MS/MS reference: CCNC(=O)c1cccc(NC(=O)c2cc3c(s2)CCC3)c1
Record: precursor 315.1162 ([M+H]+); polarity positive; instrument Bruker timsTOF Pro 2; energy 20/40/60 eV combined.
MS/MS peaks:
STRONG (above 30% of base peak) at m/z 151.0222 [C8H7OS+]	270.0601 [C15H12NO2S+].
MEDIUM (5-30%) at m/z 79.0548 [C6H7+]	123.0268 [C7H7S+]	125.0425 [C7H9S+]	315.1166 [C17H19N2O2S+].
WEAK (below 5%) at m/z 77.0391 [C6H5+]	191.0821 [C10H11N2O2+].
